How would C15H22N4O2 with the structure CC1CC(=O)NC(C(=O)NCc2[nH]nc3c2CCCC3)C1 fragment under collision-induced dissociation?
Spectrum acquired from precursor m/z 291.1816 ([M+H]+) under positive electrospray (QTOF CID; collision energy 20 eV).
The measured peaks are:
291.182=68.9 C15H23N4O2+
246.160=2.6 C14H20N3O+
157.098=6.2 C7H13N2O2+
152.119=20.2 C8H14N3+
135.092=100.0 C8H11N2+
123.092=2.6 C7H11N2+
112.076=4.1 C6H10NO+
CCS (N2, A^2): 176.9
